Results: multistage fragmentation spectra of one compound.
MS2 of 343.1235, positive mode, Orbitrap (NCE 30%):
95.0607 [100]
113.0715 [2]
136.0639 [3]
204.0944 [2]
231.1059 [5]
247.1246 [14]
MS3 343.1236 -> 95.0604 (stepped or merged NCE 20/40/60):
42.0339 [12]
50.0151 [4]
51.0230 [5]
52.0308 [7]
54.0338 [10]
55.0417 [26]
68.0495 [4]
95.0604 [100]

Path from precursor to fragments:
C14H20FN4O3S+ -(C9H13FN2O3S)-> C5H7N2+
1. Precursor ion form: [M+H]+
2. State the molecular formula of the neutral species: C14H19FN4O3S
3. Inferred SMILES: CC(CO)NS(=O)(=O)c1cc(F)ccc1NCc1ccn(C)n1
